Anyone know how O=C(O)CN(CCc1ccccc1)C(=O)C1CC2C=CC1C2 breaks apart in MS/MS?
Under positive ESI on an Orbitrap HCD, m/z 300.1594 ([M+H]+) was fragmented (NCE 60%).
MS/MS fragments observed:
strong (>30%): 105.0696 [C8H9+]
medium (5-30%): 55.0177 [C3H3O+] 93.0696 [C7H9+] 134.0963 [C9H12N+] 79.0540 [C6H7+] 91.0540 [C7H7+] 95.0489 [C6H7O+]
weak (<5%): 103.0540 [C8H7+] 188.1069 [C12H14NO+] 132.0806 [C9H10N+] 180.1020 [C10H14NO2+]
